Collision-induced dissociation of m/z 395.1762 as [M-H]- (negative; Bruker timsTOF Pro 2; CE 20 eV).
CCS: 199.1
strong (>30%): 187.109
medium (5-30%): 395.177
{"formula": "C18H28N4O4S", "smiles": "OC(=O)CN(C)CC1CN(C(=O)Nc2ncc(C3CCCCC3)s2)CCO1", "name": "2-[({4-[(5-cyclohexyl-1,3-thiazol-2-yl)carbamoyl]morpholin-2-yl}methyl)(methyl)amino]acetic acid"}
